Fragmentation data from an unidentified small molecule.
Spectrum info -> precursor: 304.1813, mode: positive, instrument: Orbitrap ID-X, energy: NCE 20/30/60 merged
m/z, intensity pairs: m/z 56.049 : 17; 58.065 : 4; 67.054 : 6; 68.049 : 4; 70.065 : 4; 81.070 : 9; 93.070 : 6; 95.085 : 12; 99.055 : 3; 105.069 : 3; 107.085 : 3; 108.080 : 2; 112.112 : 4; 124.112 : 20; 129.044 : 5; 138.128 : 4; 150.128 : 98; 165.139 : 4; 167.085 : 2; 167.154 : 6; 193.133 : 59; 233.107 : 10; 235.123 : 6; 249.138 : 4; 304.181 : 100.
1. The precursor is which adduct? [M+H]+
2. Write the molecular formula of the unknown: C17H22FN3O
3. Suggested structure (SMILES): O=C(Nc1ccccc1F)N1CC(N2CC3CCCC3C2)C1
